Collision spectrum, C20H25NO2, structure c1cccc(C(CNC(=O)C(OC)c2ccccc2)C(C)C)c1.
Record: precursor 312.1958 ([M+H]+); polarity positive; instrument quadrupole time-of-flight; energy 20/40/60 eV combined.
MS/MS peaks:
{77.0392, 3} {79.0547, 5} {91.0546, 99} {103.0547, 4} {105.0704, 16} {106.0660, 18} {120.0813, 13} {136.0761, 4} {145.1014, 4} {148.0760, 3} {162.1282, 12} {252.1754, 100} {280.1701, 9}
